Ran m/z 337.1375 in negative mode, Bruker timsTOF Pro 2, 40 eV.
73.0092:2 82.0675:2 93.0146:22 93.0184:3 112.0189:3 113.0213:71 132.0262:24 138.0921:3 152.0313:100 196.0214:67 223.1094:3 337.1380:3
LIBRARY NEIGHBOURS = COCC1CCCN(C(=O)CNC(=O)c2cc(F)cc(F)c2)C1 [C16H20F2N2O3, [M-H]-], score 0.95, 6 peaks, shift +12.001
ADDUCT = [M-H]-
NEUTRAL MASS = 338.1442
CANDIDATE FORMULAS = C19H24ClFO2 (-0.3 ppm), C17H20F2N2O3 (+1.7 ppm), C16H28Cl2O3 (+9.5 ppm); 50 CHNOPSFCl formulas within 10 ppm
FORMULA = C17H20F2N2O3
FRAGMENTS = 196.0214 C9H4F2NO2-; 152.0313 C8H4F2N-; 138.0921 C8H12NO-; 113.0213 C6H3F2-; 93.0146 C6H2F-
NAME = 3,5-difluoro-N-(2-{octahydro-1H-pyrano[4,3-b]pyridin-1-yl}-2-oxoethyl)benzamide
SMILES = O=C(NCC(=O)N1CCCC2COCCC21)c1cc(F)cc(F)c1
